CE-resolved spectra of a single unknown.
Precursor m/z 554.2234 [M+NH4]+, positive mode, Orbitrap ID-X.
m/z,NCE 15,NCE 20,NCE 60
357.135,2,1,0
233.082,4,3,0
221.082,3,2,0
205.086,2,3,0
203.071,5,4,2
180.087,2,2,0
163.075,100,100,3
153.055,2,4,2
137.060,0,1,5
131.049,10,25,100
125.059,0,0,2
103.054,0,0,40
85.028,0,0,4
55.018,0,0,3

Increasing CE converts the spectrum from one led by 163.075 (C10H11O2+) to one led by 131.049 (C9H7O+).
FORMULA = C26H32O12
NAME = 8-Hydroxypinoresinol 4'-glucoside
SMILES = COc1cc(C2OCC3C(c4ccc(OC5OC(CO)C(O)C(O)C5O)c(OC)c4)OCC23O)ccc1O
